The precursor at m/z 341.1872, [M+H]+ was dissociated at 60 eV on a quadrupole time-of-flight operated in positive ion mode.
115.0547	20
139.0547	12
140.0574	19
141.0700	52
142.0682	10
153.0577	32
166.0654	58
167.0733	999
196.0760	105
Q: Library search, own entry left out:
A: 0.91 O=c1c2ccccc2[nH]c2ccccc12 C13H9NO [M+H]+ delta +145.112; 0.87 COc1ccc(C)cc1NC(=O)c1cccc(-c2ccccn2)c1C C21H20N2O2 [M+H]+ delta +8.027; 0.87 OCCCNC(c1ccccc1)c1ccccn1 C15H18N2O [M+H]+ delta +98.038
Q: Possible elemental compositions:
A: C19H29ClO3 (-1.8 ppm), C11H29N6O2PS (-3.3 ppm), C20H24N2O3 (+3.6 ppm), C15H33ClN2S2 (+7.5 ppm), C17H26ClFN4 (-9.1 ppm); 40 CHNOPSFCl formulas within 10 ppm
Q: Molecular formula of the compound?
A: C20H24N2O3
Q: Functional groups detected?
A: amide, methoxy, benzene ring, pyridine, pyrrolidine
Q: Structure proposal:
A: COCC1CC(OC)CN1C(=O)c1cccc(-c2ccccn2)c1C
